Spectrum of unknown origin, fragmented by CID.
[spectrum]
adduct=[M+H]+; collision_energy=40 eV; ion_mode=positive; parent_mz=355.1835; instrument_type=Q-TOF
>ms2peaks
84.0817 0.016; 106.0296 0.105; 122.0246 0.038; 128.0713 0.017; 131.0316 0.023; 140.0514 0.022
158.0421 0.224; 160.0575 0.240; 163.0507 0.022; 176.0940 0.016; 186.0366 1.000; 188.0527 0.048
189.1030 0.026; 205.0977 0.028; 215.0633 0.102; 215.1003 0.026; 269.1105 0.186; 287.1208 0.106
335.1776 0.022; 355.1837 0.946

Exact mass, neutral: 354.1755. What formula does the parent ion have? C18H25F2N2O3+. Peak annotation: 186.0366 C8H6F2NO2+, 160.0575 C7H8F2NO+, 158.0421 C7H6F2NO+. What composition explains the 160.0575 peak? C7H8F2NO+. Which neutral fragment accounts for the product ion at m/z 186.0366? C10H19NO. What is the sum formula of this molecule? C18H24F2N2O3. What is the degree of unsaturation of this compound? 7. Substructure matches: amide; pyridine; piperidine. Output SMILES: O=C(c1ccnc(OCC(F)F)c1)N1CCC(OC2CCCC2)CC1.
